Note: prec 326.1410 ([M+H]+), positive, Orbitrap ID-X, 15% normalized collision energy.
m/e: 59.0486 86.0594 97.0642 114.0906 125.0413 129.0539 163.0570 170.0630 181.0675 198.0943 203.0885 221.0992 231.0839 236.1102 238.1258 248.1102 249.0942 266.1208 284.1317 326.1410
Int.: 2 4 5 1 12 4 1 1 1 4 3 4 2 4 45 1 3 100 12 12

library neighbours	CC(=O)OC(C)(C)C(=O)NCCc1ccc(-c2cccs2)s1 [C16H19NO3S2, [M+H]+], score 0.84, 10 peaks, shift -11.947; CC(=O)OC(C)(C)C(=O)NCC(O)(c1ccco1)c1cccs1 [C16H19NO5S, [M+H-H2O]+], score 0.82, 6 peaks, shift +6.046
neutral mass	325.1348
formula	C16H23NO4S
precursor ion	C16H24NO4S+
fragments	284.1317 C14H22NO3S+; 266.1208 C14H20NO2S+; 238.1258 C13H20NOS+; 125.0413 C7H9S+; 97.0642 C6H9O+
smiles	CC(=O)OC(C)(C)C(=O)NCC1(c2ccsc2)CCOCC1
